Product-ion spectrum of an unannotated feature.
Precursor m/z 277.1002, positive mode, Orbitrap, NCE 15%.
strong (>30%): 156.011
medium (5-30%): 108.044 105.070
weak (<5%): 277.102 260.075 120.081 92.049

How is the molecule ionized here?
[M+H]+
MolecularFormula:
C14H16N2O2S
Structure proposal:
Nc1ccc(S(=O)(=O)NCCc2ccccc2)cc1
